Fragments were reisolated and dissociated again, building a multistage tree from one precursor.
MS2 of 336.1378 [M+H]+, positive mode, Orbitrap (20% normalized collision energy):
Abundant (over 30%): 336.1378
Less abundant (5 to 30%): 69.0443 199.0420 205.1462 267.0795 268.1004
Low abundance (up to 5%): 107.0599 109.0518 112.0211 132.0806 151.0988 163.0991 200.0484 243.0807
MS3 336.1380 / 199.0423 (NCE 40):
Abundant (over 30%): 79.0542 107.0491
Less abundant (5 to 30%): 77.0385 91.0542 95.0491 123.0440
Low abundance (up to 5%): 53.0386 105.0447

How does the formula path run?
C16H22N3O3S+, minus C7H11N3 gives C9H11O3S+
Formula	C16H21N3O3S
Smiles	c1cnc(C2CCCN2S(=O)(=O)c2ccc(OCC)cc2C)[nH]1
